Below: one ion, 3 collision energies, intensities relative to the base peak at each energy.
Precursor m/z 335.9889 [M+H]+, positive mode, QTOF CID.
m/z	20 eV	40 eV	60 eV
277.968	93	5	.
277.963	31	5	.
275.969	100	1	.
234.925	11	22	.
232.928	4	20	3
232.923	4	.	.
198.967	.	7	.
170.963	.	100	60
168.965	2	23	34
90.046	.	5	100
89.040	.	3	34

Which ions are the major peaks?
232.928 C7H6BrO2S+; 168.965 C7H6Br+; 90.046 C7H6+; 89.040 C7H5+
Give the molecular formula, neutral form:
C11H14BrNO4S
Connectivity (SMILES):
Cc1cc(Br)cc(S(=O)(=O)N(C)CCC(=O)O)c1
